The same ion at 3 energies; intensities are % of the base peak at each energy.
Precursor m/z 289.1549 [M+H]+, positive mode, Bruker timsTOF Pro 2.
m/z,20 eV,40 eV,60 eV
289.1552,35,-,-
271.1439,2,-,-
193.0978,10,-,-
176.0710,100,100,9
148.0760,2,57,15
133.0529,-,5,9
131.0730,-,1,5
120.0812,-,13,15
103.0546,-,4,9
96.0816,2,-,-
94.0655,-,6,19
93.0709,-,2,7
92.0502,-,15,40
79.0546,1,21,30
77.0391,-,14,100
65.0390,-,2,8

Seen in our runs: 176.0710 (C10H10NO2+) tops the low-energy scan, 77.0391 (C6H5+) tops the high-energy scan.
1. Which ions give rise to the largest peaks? 193.0978 C10H13N2O2+; 176.0710 C10H10NO2+; 148.0760 C9H10NO+; 120.0812 C8H10N+; 94.0655 C6H8N+; 92.0502 C6H6N+; 79.0546 C6H7+; 77.0391 C6H5+
2. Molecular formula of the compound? C16H20N2O3
3. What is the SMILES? CCC(=O)Nc1cccc(C(=O)NC2CC3CCC2O3)c1
4. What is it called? N-{7-oxabicyclo[2.2.1]heptan-2-yl}-3-propanamidobenzamide
